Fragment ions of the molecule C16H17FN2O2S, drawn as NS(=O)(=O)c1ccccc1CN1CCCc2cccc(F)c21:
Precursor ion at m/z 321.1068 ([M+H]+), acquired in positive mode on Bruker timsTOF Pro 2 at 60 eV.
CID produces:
    (204.082,3)
    (183.061,3) C13H8F+
    (165.071,9)
    (150.072,100) C9H9FN+
    (136.057,12) C8H7FN+
    (135.049,9)
    (134.007,5)
    (130.066,8)
    (109.046,3) C7H6F+
    (103.055,2)
CCS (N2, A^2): 163.1
